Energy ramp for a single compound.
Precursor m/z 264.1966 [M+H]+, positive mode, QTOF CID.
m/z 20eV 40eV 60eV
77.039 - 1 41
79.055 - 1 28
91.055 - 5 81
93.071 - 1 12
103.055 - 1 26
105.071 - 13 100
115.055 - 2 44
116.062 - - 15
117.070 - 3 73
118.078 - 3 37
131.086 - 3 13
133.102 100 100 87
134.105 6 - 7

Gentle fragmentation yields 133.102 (C10H13+) as the main ion, while stronger fragmentation makes 105.071 (C8H9+) the main ion.
formula: C16H25NO2
smiles: Cc1cc(C)c(CNCC2(O)CCOCC2)cc1C
